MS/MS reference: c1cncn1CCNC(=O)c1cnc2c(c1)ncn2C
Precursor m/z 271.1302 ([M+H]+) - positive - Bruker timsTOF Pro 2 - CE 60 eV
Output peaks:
Big peaks:
132.056 [C7H6N3+]
Mid-size peaks:
78.035 [C5H4N+],91.030 [C5H3N2+],105.045,117.033,160.052 [C8H6N3O+]
